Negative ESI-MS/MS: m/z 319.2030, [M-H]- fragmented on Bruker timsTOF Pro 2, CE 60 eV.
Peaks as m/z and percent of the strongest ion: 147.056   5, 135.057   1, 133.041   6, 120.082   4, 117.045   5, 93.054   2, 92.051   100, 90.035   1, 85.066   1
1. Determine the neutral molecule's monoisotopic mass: 320.2100
2. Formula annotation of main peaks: 147.056 C8H7N2O-; 133.041 C7H5N2O-; 120.082 C8H10N-; 117.045 C7H5N2-; 92.051 C6H6N-
3. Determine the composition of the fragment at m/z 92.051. C6H6N-
4. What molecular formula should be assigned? C18H28N2O3
5. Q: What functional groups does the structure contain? amide; alcohol
6. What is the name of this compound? 2-cyclobutyl-N-[2-(4-hydroxyoxan-4-yl)-2-methylpropyl]-1H-pyrrole-3-carboxamide
7. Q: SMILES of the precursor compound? CC(C)(CNC(=O)c1cc[nH]c1C1CCC1)C1(O)CCOCC1
